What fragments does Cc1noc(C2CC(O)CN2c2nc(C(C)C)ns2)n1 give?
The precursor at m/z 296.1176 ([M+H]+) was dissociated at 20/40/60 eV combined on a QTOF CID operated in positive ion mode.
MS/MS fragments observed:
88.022 (3)
93.045 (3)
98.006 (3)
102.038 (2)
125.018 (12)
156.060 (4)
184.091 (7)
194.075 (22)
212.086 (100)
296.118 (81)
